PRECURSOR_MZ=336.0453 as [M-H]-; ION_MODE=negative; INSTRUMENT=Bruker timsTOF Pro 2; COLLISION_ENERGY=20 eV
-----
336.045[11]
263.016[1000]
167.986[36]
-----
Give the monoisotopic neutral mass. 337.0517. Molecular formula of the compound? C16H13ClFNO4. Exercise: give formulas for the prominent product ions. 167.986 C7H3ClNO2-. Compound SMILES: COC(=O)COc1ccc(NC(=O)c2ccccc2F)cc1Cl.
